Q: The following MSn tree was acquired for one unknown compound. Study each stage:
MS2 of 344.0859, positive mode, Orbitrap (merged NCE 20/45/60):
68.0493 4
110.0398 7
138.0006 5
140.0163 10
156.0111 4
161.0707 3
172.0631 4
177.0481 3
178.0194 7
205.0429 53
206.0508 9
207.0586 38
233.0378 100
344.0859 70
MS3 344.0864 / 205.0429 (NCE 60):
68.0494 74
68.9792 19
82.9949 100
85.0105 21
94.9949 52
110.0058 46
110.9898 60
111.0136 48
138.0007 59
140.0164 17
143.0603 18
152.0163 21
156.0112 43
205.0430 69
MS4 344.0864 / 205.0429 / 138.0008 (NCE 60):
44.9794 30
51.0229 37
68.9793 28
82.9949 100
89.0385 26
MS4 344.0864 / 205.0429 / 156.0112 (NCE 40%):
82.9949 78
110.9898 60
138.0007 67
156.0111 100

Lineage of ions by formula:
C17H15FN3O2S+, minus C7H6FNO gives C10H9N2OS+
Adduct: [M+H]+
Formula: C17H14FN3O2S
Smiles: Cc1c(C(=O)Nc2ccc(F)cc2)sc2nc3n(c(=O)c12)CCC3
Name: N-(4-fluorophenyl)-3-methyl-4-oxo-4,6,7,8-tetrahydropyrrolo[1,2-a]thieno[2,3-d]pyrimidine-2-carboxamide
